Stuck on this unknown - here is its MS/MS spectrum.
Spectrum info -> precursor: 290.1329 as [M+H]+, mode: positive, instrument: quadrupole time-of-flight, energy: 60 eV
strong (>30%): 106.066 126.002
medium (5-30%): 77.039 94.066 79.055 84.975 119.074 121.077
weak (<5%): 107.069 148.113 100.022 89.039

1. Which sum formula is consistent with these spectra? C15H19N3OS
2. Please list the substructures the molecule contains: amide; aniline nitrogen; benzene ring
3. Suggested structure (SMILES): CCCNc1ccc(CNC(=O)c2csnc2C)cc1
4. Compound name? 3-methyl-N-{[4-(propylamino)phenyl]methyl}-1,2-thiazole-4-carboxamide
